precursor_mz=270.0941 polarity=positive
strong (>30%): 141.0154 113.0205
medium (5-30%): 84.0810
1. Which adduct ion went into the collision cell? [M+H]+
2. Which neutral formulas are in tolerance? C13H13F2NO3 (+1.8 ppm), C13H16FNO2S (-6.5 ppm), C8H16FN3O4S (+8.4 ppm); 22 CHNOPSFCl formulas within 10 ppm
3. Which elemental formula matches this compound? C13H13F2NO3
4. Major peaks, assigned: 141.0154 C7H3F2O+, 113.0205 C6H3F2+, 84.0810 C5H10N+
5. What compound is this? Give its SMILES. O=C(O)C1CCCCN1C(=O)c1cc(F)cc(F)c1
6. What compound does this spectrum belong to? 1-(3,5-difluorobenzoyl)piperidine-2-carboxylic acid
7. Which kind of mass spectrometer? Bruker timsTOF Pro 2
8. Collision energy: 40 eV
9. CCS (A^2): 155.5
